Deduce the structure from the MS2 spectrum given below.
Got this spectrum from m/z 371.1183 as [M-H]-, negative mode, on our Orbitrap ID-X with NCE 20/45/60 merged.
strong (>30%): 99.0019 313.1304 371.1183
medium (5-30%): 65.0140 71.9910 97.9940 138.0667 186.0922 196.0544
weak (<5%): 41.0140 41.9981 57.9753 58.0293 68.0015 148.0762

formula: C18H20N4O3S
smiles: CC(=O)NCc1ccc(C(=O)N2CCCC2C(=O)Nc2nccs2)cc1
